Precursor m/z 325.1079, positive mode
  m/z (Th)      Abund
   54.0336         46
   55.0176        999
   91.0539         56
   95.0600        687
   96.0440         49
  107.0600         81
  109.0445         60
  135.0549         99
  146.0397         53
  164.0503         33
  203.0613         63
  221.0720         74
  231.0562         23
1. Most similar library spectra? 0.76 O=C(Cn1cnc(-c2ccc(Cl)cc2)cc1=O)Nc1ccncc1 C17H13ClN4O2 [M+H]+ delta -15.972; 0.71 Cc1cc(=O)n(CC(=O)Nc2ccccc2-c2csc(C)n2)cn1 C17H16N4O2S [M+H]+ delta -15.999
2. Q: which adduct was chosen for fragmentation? [M+H]+
3. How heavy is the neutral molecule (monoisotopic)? 324.1023
4. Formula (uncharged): C17H13FN4O2
5. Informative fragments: 109.0445 = fluorobenzyl
6. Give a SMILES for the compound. O=C(Cn1cnc(-c2ccc(F)cc2)cc1=O)Nc1ccccn1
7. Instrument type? Orbitrap ID-X
8. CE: NCE 60
